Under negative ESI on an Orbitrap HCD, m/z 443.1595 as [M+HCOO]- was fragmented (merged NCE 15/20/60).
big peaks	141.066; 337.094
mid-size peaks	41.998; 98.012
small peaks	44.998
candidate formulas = C18H27FN4OS2 (+0.7 ppm), C19H27ClN2O5 (+1.1 ppm), C18H27N2O6P (+1.6 ppm), C15H28F2N4O2S2 (-2.2 ppm), C14H28Cl2N6O3 (+3.3 ppm); 60 CHNOPSFCl formulas within 5 ppm
formula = C19H27ClN2O5
fragments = 337.094 C16H18ClN2O4-; 141.066 C6H9N2O2-; 41.998 CNO-
class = Hybrid peptides
smiles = COC(=O)CC(NC(=O)C(NC(=O)OC(C)C)C(C)C)c1ccc(Cl)cc1
name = (S,S)-Valifenalate
